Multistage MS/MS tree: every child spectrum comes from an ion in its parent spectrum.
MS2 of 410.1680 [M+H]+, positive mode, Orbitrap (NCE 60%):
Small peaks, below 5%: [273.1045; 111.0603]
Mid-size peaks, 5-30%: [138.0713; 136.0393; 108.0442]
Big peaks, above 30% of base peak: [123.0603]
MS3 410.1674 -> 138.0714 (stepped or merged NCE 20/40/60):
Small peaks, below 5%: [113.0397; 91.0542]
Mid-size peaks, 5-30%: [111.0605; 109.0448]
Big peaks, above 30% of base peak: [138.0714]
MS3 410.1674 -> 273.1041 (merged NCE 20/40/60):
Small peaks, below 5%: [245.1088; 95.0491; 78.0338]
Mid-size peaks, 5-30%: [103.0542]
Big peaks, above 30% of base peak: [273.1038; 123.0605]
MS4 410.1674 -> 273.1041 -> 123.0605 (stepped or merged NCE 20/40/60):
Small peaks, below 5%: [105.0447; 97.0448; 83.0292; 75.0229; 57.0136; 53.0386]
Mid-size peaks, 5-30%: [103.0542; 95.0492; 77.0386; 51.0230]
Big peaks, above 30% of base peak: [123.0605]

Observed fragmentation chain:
C23H22F2N3O2+ -(C15H13FN2O2)-> C8H9FN+
C23H22F2N3O2+ -(C8H8FN)-> C15H14FN2O2+ -(C7H6N2O2)-> C8H8F+
Molecular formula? C23H21F2N3O2. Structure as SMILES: Cc1cc(CNC(=O)c2cncc(C(=O)NCc3ccc(F)c(C)c3)c2)ccc1F.
